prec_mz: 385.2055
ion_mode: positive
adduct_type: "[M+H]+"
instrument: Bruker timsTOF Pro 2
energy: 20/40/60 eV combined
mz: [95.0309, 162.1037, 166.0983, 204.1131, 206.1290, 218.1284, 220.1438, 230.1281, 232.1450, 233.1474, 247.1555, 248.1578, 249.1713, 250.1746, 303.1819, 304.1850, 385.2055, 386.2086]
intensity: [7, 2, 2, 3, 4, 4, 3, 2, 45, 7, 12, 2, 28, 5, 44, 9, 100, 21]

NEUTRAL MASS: 384.1973
FRAGMENTS: 303.1819 C16H23N4O2+, 249.1713 C13H21N4O+, 247.1555 C13H19N4O+, 232.1450 C13H18N3O+, 95.0309 C3H5F2O+
FORMULA: C18H26F2N4O3
RDBE: 7
SMILES: FC(F)COCCC(=O)N1CCC(c2nccc(N3CCOCC3)n2)CC1
NAME: 3-(2,2-difluoroethoxy)-1-{4-[4-(morpholin-4-yl)pyrimidin-2-yl]piperidin-1-yl}propan-1-one
